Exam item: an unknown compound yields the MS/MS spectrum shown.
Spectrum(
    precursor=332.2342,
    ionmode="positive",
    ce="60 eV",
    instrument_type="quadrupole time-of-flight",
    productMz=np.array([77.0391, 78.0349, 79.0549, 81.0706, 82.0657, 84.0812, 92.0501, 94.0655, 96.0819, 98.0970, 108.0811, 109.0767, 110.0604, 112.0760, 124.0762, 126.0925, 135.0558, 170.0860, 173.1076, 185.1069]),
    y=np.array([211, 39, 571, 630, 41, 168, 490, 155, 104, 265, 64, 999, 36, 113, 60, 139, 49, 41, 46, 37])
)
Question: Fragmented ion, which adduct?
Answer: [M+H]+
Question: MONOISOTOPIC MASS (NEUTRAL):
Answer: 331.2260
Question: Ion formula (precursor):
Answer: C19H30N3O2+
Question: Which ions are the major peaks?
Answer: 109.0767 C6H9N2+, 98.0970 C6H12N+, 94.0655 C6H8N+, 92.0501 C6H6N+, 84.0812 C5H10N+, 81.0706 C6H9+, 79.0549 C6H7+, 77.0391 C6H5+
Question: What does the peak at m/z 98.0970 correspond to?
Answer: C6H12N+
Question: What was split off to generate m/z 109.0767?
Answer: C13H21NO2
Question: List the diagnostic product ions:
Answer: 84.0812 = tetrahydropyridinium (piperidine type)
Question: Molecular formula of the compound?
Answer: C19H29N3O2
Question: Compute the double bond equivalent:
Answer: 7
Question: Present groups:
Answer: amide, methoxy, tertiary amine, pyridine, piperidine
Question: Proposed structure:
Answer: c1cc(C)nc(NC(=O)C2CCN(CC3(COC)CCC3)CC2)c1
